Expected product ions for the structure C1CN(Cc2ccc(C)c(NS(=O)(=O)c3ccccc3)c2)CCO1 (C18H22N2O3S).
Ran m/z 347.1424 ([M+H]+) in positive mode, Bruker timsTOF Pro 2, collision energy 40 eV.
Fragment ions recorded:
77.0387:20[C6H5+] 91.0545:20[C7H7+] 106.0653:5[C7H8N+] 118.0654:7[C8H8N+] 119.0732:100[C8H9N+] 134.0602:18 141.0009:10[C6H5O2S+] 181.0888:7 260.0743:20[C14H14NO2S+]
Collision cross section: 179.8
